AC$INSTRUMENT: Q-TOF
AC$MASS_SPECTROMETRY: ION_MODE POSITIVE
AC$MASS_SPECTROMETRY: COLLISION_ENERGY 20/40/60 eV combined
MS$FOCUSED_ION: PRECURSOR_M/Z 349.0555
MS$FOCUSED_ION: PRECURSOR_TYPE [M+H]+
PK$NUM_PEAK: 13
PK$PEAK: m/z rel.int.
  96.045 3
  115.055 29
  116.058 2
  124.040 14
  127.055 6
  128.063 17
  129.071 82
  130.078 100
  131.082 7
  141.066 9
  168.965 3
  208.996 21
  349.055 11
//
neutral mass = 348.0473
precursor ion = C16H18BrN2O2+
formula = C16H17BrN2O2
rdbe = 9
smiles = CCc1nc(C(=O)NC2CC(c3ccc(Br)cc3)C2)co1
